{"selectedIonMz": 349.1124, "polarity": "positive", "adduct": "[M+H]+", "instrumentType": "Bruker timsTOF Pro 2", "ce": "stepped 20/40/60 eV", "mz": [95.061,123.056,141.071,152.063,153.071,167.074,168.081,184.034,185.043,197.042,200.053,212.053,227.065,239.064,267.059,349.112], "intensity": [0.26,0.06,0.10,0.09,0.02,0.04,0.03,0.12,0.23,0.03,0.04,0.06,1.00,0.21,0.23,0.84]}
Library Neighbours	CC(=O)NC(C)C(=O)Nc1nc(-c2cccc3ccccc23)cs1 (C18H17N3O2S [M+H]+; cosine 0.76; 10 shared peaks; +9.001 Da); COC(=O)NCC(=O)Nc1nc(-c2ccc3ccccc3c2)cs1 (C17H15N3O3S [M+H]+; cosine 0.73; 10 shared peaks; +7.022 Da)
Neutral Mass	348.1045
Formula	C19H16N4OS
Smiles	n1c(-c2ccc3ccccc3c2)csc1NC(=O)Cn1cc(C)cn1
